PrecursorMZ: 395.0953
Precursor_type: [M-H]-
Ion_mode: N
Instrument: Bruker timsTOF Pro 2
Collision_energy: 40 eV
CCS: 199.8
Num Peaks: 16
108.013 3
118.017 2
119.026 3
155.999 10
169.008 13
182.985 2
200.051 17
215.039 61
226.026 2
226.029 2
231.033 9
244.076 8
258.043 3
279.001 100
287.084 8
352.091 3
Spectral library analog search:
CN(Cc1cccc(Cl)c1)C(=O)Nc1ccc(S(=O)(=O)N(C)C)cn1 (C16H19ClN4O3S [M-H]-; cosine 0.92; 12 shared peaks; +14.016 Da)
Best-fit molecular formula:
C17H21ClN4O3S
Write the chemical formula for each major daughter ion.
244.076 C9H14N3O3S-; 169.008 C6H5N2O2S-
Determine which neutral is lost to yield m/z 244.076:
C8H6ClN
Which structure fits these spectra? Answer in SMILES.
CCN(Cc1cccc(Cl)c1)C(=O)Nc1ccc(S(=O)(=O)N(C)C)cn1
